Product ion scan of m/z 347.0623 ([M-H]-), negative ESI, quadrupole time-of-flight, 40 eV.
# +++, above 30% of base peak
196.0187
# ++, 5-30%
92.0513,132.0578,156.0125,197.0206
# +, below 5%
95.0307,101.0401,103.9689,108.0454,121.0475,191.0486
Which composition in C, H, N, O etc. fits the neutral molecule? C15H13FN4O3S. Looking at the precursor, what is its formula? C15H12FN4O3S-. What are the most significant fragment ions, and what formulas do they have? 156.0125 C6H6NO2S-. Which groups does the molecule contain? sulfonamide; benzene ring; pyridine; aryl fluoride. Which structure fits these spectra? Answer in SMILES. c1(C)ccc(F)cc1-c1nnc(NS(=O)(=O)c2ccc(C)nc2)o1. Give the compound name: N-[5-(5-fluoro-2-methylphenyl)-1,3,4-oxadiazol-2-yl]-6-methylpyridine-3-sulfonamide.
